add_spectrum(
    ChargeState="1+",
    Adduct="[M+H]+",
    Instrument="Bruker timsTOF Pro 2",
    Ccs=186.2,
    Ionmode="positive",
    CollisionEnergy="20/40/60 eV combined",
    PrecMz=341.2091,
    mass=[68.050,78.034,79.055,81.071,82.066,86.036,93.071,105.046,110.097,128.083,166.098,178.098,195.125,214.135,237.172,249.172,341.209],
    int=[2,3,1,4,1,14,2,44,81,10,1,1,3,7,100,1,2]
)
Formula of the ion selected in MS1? C18H25N6O+. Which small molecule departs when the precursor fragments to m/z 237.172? C6H4N2. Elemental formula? C18H24N6O. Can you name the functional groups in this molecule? tertiary amine, nitrile, pyrrolidine. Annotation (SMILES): C1CC1C1CCN(Cc2cc(C#N)c[nH]2)C1c1n[nH]c(=O)n1C(C)C.
